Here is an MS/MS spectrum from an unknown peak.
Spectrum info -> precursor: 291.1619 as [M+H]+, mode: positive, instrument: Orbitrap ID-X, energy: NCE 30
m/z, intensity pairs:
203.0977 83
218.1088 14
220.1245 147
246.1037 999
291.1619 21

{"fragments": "246.1037 C13H13FN3O+; 220.1245 C12H15FN3+; 203.0977 C12H12FN2+", "formula": "C15H19FN4O", "smiles": "CCNC(=O)N1CCC(c2nc3c(F)cccc3[nH]2)CC1"}
